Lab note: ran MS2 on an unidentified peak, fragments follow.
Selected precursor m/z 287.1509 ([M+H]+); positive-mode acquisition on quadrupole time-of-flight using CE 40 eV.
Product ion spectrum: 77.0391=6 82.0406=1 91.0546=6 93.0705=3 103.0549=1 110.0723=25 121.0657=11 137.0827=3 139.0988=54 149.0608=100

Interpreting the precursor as [M+H]+ gives M = 287.1509 - 1.0073, i.e. 286.1436 Da.
23 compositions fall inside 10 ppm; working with C15H18N4O2 (+2.3 ppm; RDBE 9).
Interpreting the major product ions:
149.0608 C9H9O2+, loss of C6H10N4
139.0988 C6H11N4+, loss of C9H8O2
121.0657 C8H9O+, loss of C7H10N4O
110.0723 C5H8N3+, loss of C10H11NO2
77.0391 C6H5+, loss of C9H14N4O2; phenyl
Solution: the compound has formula C15H18N4O2 and SMILES Cc1ccc(C(=O)N2CCC(c3nnc[nH]3)C2)c(O)c1C.
